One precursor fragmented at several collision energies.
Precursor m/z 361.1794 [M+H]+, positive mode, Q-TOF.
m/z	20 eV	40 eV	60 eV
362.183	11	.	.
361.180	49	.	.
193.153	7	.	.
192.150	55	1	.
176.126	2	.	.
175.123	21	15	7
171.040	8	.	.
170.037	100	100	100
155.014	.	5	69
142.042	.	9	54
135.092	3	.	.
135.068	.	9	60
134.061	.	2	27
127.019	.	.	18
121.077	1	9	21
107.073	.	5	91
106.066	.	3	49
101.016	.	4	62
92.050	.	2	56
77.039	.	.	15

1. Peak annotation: 192.150 C11H18N3+; 175.123 C11H15N2+; 170.037 C8H9ClNO+; 142.042 C7H9ClN+; 134.061 C8H8NO+; 121.077 C7H9N2+; 107.073 C7H9N+; 106.066 C7H8N+
2. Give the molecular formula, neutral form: C19H25ClN4O
3. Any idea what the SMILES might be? O(C)c1ncc(C(C)NC2CCN(Cc3ccccn3)CC2)cc1Cl
